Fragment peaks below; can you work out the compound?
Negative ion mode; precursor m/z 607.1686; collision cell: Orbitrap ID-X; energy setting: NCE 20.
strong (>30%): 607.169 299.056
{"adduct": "[M-H]-", "formula": "C28H32O15", "smiles": "COc1ccc(-c2cc(=O)c3c(O)cc(OC4OC(CO)C(O)C(O)C4OC4OC(C)C(O)C(O)C4O)cc3o2)cc1O", "name": "Neodiosmin"}
